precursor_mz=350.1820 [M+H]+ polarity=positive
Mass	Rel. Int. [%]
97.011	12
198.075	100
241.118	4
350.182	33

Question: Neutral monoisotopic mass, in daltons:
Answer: 349.1736
Question: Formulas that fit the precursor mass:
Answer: C11H23F4N5O3 (+2.9 ppm), C17H24FN5S (+3.1 ppm), C11H26F3N5O2S (-3.5 ppm), C16H26ClF2N3O (+4.2 ppm), C15H26F2N3O2P (+4.7 ppm); 32 CHNOPSFCl formulas within 10 ppm
Question: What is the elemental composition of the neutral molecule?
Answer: C17H24FN5S
Question: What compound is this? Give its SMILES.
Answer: c1(CN2CC(F)CC2CN(C)Cc2nc(C3CC3)n[nH]2)cccs1
Question: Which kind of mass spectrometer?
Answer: Bruker timsTOF Pro 2
Question: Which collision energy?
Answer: 20 eV
Question: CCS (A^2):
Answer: 176.1
